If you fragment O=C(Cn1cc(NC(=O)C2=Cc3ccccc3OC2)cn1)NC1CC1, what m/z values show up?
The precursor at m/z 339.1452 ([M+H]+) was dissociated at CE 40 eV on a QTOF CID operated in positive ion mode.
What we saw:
peakList = [(107.0492, 0.08, "C7H7O+"), (115.0547, 0.23, "C9H7+"), (122.0358, 0.03, "C5H4N3O+"), (131.0498, 0.10, "C9H7O+"), (148.0509, 0.04, "C7H6N3O+"), (159.0448, 1.00, "C10H7O2+"), (170.0597, 0.03), (182.0607, 0.03), (197.0715, 0.08), (198.0792, 0.07), (226.0737, 0.12, "C13H10N2O2+"), (226.0980, 0.04, "C13H12N3O+"), (254.0932, 0.09, "C14H12N3O2+")]
